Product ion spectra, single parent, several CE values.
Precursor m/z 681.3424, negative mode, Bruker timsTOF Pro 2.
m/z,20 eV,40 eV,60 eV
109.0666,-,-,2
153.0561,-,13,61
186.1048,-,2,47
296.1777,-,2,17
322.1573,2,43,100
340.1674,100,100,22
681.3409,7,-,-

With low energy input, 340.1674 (C19H22N3O3-) is the prominent product ion; with high energy input, 322.1573 (C19H20N3O2-) is.
Question: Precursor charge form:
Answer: [2M-H]-
Question: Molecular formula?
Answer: C19H23N3O3
Question: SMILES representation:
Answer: Cc1cc(C)n(-c2cccc(NC(=O)C3CCC(C(=O)O)CC3)c2)n1
